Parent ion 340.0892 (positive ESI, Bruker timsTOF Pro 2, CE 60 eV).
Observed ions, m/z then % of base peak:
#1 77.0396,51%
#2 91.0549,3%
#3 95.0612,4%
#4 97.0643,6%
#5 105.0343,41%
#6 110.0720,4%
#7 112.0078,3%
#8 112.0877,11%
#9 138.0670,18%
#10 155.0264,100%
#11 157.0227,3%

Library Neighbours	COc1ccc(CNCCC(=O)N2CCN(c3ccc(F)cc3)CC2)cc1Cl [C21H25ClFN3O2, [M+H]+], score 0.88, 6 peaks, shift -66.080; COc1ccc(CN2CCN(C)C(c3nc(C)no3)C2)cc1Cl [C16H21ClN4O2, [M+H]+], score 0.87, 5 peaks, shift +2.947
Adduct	[M+H]+
Formula	C15H18ClN3O2S
Precursor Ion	C15H19ClN3O2S+
Fragments	155.0264 C8H8ClO+; 105.0343 C7H5O+; 77.0396 C6H5+
Name	2-{[(3-chloro-4-methoxyphenyl)methyl]sulfanyl}-N-(1,3-dimethyl-1H-pyrazol-5-yl)acetamide
Smiles	COc1ccc(CSCC(=O)Nc2cc(C)nn2C)cc1Cl
